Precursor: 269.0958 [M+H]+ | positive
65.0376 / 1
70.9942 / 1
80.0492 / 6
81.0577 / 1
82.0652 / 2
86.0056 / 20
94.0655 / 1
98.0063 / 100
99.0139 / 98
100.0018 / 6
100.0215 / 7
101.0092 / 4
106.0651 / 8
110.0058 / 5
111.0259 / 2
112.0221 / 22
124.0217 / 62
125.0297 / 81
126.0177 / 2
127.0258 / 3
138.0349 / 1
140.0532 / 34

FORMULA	C12H16N2O3S
FRAGMENTS	140.0532 C7H10NS+; 125.0297 C6H7NS+; 124.0217 C6H6NS+; 112.0221 C5H6NS+; 86.0056 C3H4NS+
SMILES	CCC(C)(NC(=O)C1CC1C(=O)O)c1nccs1
NAME	2-{[2-(1,3-thiazol-2-yl)butan-2-yl]carbamoyl}cyclopropane-1-carboxylic acid
INSTRUMENT	Bruker timsTOF Pro 2
COLLISION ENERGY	60 eV
CCS	162.2
